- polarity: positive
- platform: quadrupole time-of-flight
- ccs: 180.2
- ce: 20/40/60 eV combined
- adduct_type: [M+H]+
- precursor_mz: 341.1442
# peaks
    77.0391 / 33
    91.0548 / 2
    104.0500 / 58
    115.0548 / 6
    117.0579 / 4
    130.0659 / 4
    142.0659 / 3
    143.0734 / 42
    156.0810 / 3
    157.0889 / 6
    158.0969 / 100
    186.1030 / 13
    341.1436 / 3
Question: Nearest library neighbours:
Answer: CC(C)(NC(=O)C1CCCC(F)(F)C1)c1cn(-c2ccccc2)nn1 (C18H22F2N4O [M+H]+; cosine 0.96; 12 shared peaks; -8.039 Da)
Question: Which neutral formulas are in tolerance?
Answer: C18H20N4OS (+3.4 ppm), C12H22F2N4O3S (-3.4 ppm), C10H21F5N4OS (+3.8 ppm), C13H25ClN2O6 (-9.4 ppm); 61 CHNOPSFCl formulas within 10 ppm
Question: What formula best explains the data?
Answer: C18H20N4OS
Question: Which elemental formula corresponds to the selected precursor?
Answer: C18H21N4OS+
Question: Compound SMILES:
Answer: c1cc(CCC(=O)NC(C)(C)c2cn(-c3ccccc3)nn2)cs1
